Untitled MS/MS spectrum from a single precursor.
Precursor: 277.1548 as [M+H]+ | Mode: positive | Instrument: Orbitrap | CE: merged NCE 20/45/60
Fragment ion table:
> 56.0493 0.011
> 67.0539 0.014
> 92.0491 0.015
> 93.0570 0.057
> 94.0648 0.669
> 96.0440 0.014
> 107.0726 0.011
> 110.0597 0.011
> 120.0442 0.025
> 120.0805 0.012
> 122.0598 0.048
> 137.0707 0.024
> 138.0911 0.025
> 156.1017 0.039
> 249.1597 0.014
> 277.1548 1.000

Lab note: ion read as [M+H]+, so M = 277.1548 - 1.0073 = 276.1475 Da.
Considering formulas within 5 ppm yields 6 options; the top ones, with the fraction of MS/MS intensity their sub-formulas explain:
C15H20N2O3 +0.5 ppm, 100%
C8H20N8OS -2.0 ppm, 94%
C9H21N6O2P +4.2 ppm, 96%
Highest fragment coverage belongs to C15H20N2O3, which deviates by +0.5 ppm and has RDBE 7.
Peak-by-peak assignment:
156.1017 C8H14NO2+, loss of C7H7NO
122.0598 C7H8NO+, loss of C8H13NO2
94.0648 C6H8N+, loss of C9H13NO3
93.0570 C6H7N+, loss of C9H14NO3
Fragment-to-structure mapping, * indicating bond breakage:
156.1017 *N1CCC(CCC(=O)O)CC1
122.0598 *C(=O)c1ccnc(C)c1
94.0648 *c1ccnc(C)c1
93.0570 *c1ccnc(C)c1
Record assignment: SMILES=Cc1cc(C(=O)N2CCC(CCC(=O)O)CC2)ccn1; formula=C15H20N2O3
